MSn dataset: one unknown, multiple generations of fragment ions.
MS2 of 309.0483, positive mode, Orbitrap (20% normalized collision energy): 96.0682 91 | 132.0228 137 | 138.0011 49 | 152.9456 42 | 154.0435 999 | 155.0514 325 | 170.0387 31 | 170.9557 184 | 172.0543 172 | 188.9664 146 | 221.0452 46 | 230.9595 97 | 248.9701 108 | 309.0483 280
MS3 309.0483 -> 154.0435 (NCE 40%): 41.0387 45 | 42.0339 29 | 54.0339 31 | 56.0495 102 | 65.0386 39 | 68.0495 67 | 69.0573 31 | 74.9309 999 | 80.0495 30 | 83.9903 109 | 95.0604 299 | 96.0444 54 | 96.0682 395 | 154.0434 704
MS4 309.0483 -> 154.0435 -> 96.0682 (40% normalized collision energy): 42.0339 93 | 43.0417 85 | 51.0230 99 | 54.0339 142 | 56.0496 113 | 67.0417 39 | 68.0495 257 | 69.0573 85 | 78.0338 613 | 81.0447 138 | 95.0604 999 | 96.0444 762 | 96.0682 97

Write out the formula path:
C12H13N4O2S2+ -(C6H5NO2S)-> C6H8N3S+
Adduct	[M+H]+
Formula	C12H12N4O2S2
Smiles	C=CCn1c(CSc2ccccc2[N+](=O)[O-])n[nH]c1=S
